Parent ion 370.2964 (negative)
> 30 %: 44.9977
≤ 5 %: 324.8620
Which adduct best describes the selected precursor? [M+HCOO]-
Monoisotopic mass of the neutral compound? 325.2981
What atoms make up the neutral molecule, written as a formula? C20H39NO2
Functional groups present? amide, alcohol, long alkyl chain
Top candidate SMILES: CCCCCCCCC=CCCCCCCCC(=O)NCCO
Identify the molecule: n-oleoylethanolamine
MS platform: Orbitrap ID-X
CE: NCE 15%
